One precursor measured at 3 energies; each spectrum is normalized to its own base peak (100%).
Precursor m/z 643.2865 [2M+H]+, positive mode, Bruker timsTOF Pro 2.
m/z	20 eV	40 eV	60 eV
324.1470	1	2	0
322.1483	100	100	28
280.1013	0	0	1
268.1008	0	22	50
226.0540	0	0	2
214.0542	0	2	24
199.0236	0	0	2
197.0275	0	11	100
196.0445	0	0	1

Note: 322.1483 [C17H24NO3S+] is the top peak at low CE, replaced by 197.0275 [C9H9O3S+] once the energy is high.
Question: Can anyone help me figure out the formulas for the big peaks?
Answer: 322.1483 C17H24NO3S+, 268.1008 C13H18NO3S+, 214.0542 C9H12NO3S+, 197.0275 C9H9O3S+
Question: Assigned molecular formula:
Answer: C17H23NO3S
Question: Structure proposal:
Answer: Cc1ccc(C(=O)N(C2CCC2)C2CCC2)cc1S(C)(=O)=O
